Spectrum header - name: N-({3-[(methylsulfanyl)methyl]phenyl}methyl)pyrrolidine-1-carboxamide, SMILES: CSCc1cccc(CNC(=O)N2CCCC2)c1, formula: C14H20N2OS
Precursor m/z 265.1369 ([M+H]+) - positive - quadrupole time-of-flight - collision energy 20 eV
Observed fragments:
70.065	100	C4H8N+
72.081	20	C4H10N+
98.060	21	C5H8NO+
105.070	9	C8H9+
151.058	7	C9H11S+
217.134	52	C13H17N2O+
265.137	21	C14H21N2OS+
